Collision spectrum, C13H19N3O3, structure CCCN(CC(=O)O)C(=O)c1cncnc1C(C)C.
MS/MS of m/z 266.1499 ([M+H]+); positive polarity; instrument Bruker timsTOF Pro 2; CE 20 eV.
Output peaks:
+++ [>30%]: 149.071, 266.150. ++ [5-30%]: 118.087, 151.087. + [<5%]: 116.071, 121.076, 124.076, 167.083, 224.103.
